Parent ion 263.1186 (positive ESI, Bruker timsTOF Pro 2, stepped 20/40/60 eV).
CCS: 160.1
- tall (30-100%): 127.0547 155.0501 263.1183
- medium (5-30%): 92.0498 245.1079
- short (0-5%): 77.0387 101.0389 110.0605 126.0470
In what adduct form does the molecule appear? [M+H]+
Which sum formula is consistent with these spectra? C17H14N2O
Report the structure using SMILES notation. c1(NC(=O)c2ccc3ccccc3c2)ncccc1C
